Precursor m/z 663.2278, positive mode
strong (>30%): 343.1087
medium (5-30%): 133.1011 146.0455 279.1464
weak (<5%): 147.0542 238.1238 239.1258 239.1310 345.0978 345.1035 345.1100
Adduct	[2M+Na]+
Formula	C16H20N2O3S
Fragments	343.1087 C16H20N2NaO3S+, 133.1011 C10H13+
Groups	sulfone; benzene ring
Smiles	CC(C)c1ccc(CS(=O)(=O)Cc2nnc(C3CC3)o2)cc1
Instrument	Bruker timsTOF Pro 2
Collision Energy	40 eV
Ccs	256.9
